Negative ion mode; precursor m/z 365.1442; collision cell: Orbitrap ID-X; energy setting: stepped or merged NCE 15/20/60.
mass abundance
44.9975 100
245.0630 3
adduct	[M+HCOO]-
formula	C13H19F3N4O2
rdbe	5
groups	carbamate, trifluoromethyl
smiles	CC(C)(C)OC(=O)NCc1nnc2n1CC(C(F)(F)F)CC2
